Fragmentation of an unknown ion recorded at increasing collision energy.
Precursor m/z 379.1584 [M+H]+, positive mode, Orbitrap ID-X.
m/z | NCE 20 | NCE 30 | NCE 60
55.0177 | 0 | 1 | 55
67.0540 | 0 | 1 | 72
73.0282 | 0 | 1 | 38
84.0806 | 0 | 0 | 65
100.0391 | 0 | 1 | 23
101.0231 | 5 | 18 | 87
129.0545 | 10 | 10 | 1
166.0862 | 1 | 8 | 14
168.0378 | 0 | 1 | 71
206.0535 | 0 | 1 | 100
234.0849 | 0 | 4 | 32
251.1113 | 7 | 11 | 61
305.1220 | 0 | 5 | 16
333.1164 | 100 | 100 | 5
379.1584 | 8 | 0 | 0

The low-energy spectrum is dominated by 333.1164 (C13H16F3N4O3+), the high-energy spectrum by 206.0535 (C7H7F3N3O+).
Interpreted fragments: 333.1164 C13H16F3N4O3+; 305.1220 C12H16F3N4O2+; 251.1113 C9H14F3N4O+; 234.0849 C9H11F3N3O+; 206.0535 C7H7F3N3O+; 168.0378 C4H5F3N3O+; 166.0862 C9H12NO2+; 129.0545 C6H9O3+. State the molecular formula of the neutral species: C15H21F3N4O4. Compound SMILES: CCOC(=O)CCC(=O)N1CCC(n2nc(C(F)(F)F)n(C)c2=O)CC1.
